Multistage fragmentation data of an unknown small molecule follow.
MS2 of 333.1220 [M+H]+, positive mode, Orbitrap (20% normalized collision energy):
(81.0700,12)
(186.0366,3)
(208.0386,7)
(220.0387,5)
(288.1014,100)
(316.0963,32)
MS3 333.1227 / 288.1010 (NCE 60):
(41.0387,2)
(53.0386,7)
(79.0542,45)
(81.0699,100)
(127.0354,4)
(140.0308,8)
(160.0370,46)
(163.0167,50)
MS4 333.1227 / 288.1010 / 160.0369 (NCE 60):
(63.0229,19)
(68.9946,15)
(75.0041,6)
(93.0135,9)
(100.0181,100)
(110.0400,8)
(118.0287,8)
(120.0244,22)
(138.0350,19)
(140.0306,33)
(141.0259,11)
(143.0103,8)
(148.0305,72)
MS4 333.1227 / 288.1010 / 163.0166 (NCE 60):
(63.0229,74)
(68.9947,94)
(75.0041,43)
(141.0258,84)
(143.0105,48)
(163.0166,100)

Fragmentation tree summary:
C15H17F4N2O2+, minus CH3NO gives C14H14F4NO+, minus C7H9FO gives C7H5F3N+
C15H17F4N2O2+, minus CH3NO gives C14H14F4NO+, minus C7H11NO gives C7H3F4+
Which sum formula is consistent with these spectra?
C15H16F4N2O2
Annotation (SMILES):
NC(=O)C1(CNC(=O)C(F)(F)c2c(F)cccc2F)CCCC1
